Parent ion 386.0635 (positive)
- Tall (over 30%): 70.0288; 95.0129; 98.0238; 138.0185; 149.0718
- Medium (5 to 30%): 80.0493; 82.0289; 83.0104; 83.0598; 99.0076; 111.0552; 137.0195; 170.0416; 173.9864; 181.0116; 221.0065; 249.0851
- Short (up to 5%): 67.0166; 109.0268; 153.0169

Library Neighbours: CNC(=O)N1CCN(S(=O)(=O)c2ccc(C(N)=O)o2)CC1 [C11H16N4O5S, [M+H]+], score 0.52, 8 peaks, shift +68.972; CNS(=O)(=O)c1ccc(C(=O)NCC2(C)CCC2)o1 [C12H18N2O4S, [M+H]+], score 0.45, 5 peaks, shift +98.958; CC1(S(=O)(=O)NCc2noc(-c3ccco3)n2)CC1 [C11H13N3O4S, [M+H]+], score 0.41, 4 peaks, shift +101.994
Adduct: [M+H]+
Neutral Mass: 385.0555
Formula: C12H14F3N3O6S
Groups: amide; sulfonamide; carbamate; piperazine; furan; trifluoromethyl
Smiles: NC(=O)c1ccc(S(=O)(=O)N2CCN(C(=O)OCC(F)(F)F)CC2)o1
Name: 2,2,2-trifluoroethyl 4-[(5-carbamoylfuran-2-yl)sulfonyl]piperazine-1-carboxylate
Instrument: Bruker timsTOF Pro 2
Collision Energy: 60 eV
Ccs: 170.1
